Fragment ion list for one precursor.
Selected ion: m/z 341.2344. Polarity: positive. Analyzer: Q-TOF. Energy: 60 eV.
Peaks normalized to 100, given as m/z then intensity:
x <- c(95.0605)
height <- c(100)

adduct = [M+H]+
fragments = 95.0605 C5H7N2+
formula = C20H28N4O
rdbe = 9
smiles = c1ccc(CCCC(=O)N2CCCN(Cc3cnn(C)c3)CC2)cc1
